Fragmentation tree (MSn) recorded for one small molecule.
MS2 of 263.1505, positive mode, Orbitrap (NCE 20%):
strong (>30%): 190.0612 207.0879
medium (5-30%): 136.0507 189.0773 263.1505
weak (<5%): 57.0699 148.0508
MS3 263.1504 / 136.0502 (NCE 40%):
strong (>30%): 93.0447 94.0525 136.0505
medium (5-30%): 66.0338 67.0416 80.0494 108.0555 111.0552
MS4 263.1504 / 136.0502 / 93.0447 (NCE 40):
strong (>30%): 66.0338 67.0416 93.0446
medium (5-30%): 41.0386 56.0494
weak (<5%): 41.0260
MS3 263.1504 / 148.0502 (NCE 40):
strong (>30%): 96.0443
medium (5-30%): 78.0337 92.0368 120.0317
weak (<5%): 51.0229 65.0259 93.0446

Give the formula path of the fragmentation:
C13H19N4O2+, minus C7H13NO gives C6H6N3O+, minus CHNO gives C5H5N2+
C13H19N4O2+, minus C6H13NO gives C7H6N3O+
{"adduct": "[M+H]+", "formula": "C13H18N4O2", "smiles": "CC(C)(C)NC(=O)CCn1nc2ccccn2c1=O"}
